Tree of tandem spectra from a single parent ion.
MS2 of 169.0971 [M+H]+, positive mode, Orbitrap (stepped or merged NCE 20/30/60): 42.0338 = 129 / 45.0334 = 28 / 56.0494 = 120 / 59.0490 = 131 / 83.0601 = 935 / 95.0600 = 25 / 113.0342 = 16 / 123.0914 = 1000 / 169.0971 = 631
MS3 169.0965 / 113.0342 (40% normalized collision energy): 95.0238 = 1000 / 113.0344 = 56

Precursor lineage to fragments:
C8H13N2O2+, minus C4H8 gives C4H5N2O2+
Formula	C8H12N2O2
Name	2-methyl-2-(3-methyl-1H-pyrazol-1-yl)propanoic acid
Smiles	Cc1ccn(C(C)(C)C(=O)O)n1
